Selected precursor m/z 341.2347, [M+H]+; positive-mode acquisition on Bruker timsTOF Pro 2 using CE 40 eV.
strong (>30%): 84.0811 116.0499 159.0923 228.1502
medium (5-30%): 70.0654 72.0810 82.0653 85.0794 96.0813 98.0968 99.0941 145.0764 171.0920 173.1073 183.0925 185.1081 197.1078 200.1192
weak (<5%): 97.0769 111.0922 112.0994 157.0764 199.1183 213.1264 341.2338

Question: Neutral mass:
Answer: 340.2263
Question: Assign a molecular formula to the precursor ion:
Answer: C20H29N4O+
Question: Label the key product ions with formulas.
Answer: 228.1502 C14H18N3+, 159.0923 C10H11N2+, 116.0499 C8H6N+
Question: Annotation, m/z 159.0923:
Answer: C10H11N2+
Question: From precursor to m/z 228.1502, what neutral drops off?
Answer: C6H11NO
Question: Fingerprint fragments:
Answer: 84.0811 = tetrahydropyridinium (piperidine type)
Question: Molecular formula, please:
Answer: C20H28N4O
Question: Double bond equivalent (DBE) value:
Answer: 9
Question: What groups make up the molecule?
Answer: amide, tertiary amine, nitrile, benzene ring, piperidine
Question: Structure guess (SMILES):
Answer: N#Cc1ccc(CN2CCCN(CC(=O)N3CCCCC3)CC2)cc1
